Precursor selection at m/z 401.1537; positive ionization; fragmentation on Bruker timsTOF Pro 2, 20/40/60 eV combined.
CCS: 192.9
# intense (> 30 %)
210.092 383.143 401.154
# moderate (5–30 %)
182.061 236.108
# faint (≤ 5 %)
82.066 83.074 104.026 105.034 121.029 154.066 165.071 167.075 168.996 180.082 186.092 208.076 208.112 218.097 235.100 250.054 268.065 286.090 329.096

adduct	[M+H]+
neutral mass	400.1457
neutral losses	H2O (water) to 383.143
formula	C21H24N2O4S
rdbe	11
smiles	O=C(c1cccc(S(=O)(=O)N2CCCC(O)C2)c1)N1CCCc2ccccc21
